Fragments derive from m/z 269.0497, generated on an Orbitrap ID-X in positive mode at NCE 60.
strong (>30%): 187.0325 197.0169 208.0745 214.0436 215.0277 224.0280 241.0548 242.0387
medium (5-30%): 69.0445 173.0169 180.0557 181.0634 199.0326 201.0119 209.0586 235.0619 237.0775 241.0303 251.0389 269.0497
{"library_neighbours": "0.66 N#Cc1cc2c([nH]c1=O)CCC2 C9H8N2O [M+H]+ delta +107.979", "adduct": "[M+H]+", "candidate_formulas": "C7H7F3N4O4 (+1.8 ppm), C13H8N4OS (+2.0 ppm), C12H10ClFN2O2 (+3.5 ppm), C11H13N2O2PS (-4.1 ppm); 20 CHNOPSFCl formulas within 5 ppm", "formula": "C13H8N4OS", "fragments": "251.0389 C13H7N4S+, 241.0548 C12H9N4S+, 224.0280 C12H6N3S+, 201.0119 C10H5N2OS+, 173.0169 C9H5N2S+", "class": "Benzothiazoles", "smiles": "O=C1Nc2ccc3ncsc3c2C1=Cc1cnc[nH]1"}
